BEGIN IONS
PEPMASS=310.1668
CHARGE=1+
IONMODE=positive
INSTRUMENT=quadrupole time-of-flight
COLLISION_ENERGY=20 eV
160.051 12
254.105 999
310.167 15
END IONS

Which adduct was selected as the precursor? [M+H]+. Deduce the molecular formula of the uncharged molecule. C17H19N5O. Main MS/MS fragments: 254.105 C13H12N5O+. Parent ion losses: C4H8 (butene) to 254.105. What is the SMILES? Cc1cnc(C(=O)Nc2nc3ccccc3n2C(C)(C)C)cn1. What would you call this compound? N-(1-tert-butyl-1H-1,3-benzodiazol-2-yl)-5-methylpyrazine-2-carboxamide.
